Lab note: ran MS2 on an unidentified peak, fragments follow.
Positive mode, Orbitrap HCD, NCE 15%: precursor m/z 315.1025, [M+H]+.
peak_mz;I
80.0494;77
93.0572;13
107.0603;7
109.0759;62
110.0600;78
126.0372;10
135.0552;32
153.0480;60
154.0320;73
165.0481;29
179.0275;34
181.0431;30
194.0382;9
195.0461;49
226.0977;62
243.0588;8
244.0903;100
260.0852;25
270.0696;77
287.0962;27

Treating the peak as [M+H]+ leaves a neutral of 315.1025 - 1.0073 = 314.0952 Da.
Mass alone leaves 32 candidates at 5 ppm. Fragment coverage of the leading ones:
C14H14N6OS +0.8 ppm, 100%
C9H17F2N4O4P -1.0 ppm, 73%
C11H15FN6O2S -2.9 ppm, 97%
C12H19N4O2PS -4.5 ppm, 97%
Final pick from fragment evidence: C14H14N6OS, at +0.8 ppm, RDBE 11.
Which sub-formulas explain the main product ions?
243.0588 C13H11N2OS+, loss of CH4N4
154.0320 C7H8NOS+, loss of C7H7N5
135.0552 C7H7N2O+, loss of C7H8N4S
126.0372 C6H8NS+, loss of C8H7N5O
109.0759 C6H9N2+, loss of C8H6N4OS
107.0603 C6H7N2+, loss of C8H8N4OS
93.0572 C6H7N+, loss of C8H8N5OS
80.0494 C5H6N+, loss of C9H9N5OS
Fragments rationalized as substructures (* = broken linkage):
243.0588 *c1sc(C)c(C)c1C(=O)NCc1ccccn1
154.0320 *NC(=O)c1c(*)sc(C)c1C
135.0552 *C(=O)NCc1ccccn1
109.0759 *NCc1ccccn1
The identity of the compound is Cc1sc(-n2cnnn2)c(C(=O)NCc2ccccn2)c1C, formula C14H14N6OS.
